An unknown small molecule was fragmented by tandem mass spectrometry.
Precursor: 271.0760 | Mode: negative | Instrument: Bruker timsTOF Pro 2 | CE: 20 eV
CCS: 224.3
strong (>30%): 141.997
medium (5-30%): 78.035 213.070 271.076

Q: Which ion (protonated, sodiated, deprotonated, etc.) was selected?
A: [M-H]-
Q: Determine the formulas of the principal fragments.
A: 213.070 C9H13N2O2S-; 141.997 C5H4NO2S-; 78.035 C5H4N-
Q: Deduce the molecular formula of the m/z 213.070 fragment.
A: C9H13N2O2S-
Q: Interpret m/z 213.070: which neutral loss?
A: C2H2O2
Q: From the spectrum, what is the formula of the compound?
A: C11H16N2O4S
Q: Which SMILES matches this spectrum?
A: CCC(C)N(CC(=O)O)S(=O)(=O)c1cccnc1
Q: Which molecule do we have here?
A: 2-[N-(butan-2-yl)pyridine-3-sulfonamido]acetic acid
